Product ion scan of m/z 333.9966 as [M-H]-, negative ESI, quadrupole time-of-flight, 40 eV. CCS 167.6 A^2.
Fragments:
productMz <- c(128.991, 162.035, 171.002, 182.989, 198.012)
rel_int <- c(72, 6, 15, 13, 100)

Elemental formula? C12H11ClFNO5S
Top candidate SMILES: O=C(O)C1CS(=O)(=O)CCN1C(=O)c1ccc(F)c(Cl)c1
